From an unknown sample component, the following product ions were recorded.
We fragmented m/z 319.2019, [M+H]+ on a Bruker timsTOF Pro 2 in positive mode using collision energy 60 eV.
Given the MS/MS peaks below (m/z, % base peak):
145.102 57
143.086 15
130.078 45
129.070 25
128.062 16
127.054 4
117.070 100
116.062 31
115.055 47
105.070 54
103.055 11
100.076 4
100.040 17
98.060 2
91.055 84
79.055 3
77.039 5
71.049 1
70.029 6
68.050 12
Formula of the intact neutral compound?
C18H26N2O3
Assigned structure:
COC1CN(C(=O)NC2CCC(C)c3ccccc32)CC1OC
